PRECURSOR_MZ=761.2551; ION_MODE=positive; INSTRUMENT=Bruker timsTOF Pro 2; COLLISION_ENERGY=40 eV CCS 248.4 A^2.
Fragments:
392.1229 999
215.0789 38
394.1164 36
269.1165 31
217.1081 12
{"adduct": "[2M+Na]+", "neutral_mass": "369.1325", "formula": "C19H19N3O5", "groups": "amide, phenol, carbamate, benzene ring", "smiles": "CC(=O)Nc1ccc(O)c(C(=O)NCc2cccc(N3CCOC3=O)c2)c1"}
